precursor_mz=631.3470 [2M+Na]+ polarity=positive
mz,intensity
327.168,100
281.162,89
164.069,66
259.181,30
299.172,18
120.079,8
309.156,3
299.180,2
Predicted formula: C17H24N2O3. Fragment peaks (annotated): 327.168 C17H24N2NaO3+, 281.162 C16H22N2NaO+, 164.069 C7H11NNaO2+. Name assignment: 2-methyl-1-{[phenyl(propan-2-yl)carbamoyl]methyl}pyrrolidine-2-carboxylic acid. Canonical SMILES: c1cccc(N(C(=O)CN2CCCC2(C)C(=O)O)C(C)C)c1. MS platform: Bruker timsTOF Pro 2. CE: 60 eV. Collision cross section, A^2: 251.8.
